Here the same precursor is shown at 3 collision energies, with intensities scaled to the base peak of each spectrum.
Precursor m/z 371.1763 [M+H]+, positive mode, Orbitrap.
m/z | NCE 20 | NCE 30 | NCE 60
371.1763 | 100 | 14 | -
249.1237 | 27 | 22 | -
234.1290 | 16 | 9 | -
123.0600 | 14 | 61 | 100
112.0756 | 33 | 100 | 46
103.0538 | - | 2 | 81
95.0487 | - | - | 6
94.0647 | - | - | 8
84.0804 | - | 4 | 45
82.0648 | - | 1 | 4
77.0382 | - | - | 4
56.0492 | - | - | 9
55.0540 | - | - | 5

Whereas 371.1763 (C21H24FN2O3+) is the most intense fragment under gentle conditions, 123.0600 (C8H8F+) prevails under harsh ones.
Note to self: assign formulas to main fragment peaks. 249.1237 C13H17N2O3+, 234.1290 C14H17FNO+, 123.0600 C8H8F+, 112.0756 C6H10NO+, 103.0538 C8H7+, 84.0804 C5H10N+. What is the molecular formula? C21H23FN2O3. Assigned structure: CC(c1ccccc1F)N1CCC(C(=O)Nc2ccc3c(c2)OCO3)CC1.
